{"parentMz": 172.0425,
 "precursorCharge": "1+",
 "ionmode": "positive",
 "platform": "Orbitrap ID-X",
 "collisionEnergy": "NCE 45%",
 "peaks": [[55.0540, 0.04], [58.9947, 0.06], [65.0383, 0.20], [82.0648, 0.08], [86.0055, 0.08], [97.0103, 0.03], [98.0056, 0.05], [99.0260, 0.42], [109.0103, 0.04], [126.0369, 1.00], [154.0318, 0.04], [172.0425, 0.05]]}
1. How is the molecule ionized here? [M+H]+
2. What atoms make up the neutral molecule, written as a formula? C7H9NO2S
3. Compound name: 5-Isopropylthiazole-4-carboxylic acid
4. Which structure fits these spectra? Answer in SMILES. s1cnc(C(=O)O)c1C(C)C
